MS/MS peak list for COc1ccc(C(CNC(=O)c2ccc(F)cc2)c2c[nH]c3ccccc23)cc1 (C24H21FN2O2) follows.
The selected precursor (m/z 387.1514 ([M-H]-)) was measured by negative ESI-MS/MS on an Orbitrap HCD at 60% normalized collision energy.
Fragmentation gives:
```
41.9979 -> 741
116.0499 -> 71
138.0353 -> 174
220.0760 -> 999
```
